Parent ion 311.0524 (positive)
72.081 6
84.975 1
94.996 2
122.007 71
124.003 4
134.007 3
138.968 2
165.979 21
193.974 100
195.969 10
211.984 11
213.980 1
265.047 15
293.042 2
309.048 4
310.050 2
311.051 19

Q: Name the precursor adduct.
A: [M+H]+
Q: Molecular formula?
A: C13H14N2O3S2
Q: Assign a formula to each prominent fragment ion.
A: 265.047 C12H13N2OS2+; 193.974 C8H4NOS2+; 165.979 C7H4NS2+
Q: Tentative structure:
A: CCCN(CC(=O)O)C(=O)c1csc(-c2cccs2)n1
Q: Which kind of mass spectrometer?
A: Bruker timsTOF Pro 2
Q: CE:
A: stepped 20/40/60 eV
Q: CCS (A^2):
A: 168.4
